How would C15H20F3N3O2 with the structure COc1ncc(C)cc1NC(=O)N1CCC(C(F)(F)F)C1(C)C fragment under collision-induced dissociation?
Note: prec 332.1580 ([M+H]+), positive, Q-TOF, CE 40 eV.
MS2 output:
133.040 2 C7H5N2O+
137.071 3 C7H9N2O+
150.043 47 C7H6N2O2+
152.068 3 C6H9F3N+
165.066 100 C8H9N2O2+
